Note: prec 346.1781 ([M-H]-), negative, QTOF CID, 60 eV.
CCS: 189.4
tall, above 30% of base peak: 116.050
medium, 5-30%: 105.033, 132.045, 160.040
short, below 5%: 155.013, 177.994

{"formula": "C18H25N3O4", "groups": "amide, carbamate, benzene ring, piperazine", "smiles": "CC(C)COC(=O)N1CCN(C(=O)CNC(=O)c2ccccc2)CC1"}
